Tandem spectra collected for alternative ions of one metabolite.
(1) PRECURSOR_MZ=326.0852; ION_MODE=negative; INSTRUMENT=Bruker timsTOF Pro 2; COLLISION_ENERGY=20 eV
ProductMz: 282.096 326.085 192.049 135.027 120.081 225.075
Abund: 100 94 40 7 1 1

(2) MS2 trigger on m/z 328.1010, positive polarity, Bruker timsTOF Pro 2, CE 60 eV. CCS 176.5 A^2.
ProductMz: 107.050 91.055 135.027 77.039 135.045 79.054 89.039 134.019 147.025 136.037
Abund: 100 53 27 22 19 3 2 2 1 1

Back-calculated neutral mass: 327.0925 from 326.0852 as [M-H]-; 327.0937 from 328.1010 as [M+H]+.
Candidate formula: C18H17NO3S. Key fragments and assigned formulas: from the [M-H]- precursor, 282.096 C17H16NOS-, 192.049 C10H10NOS-, 135.027 C8H7S-. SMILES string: CN(Cc1ccc(C(=O)O)cc1)C(=O)C1CSc2ccccc21.
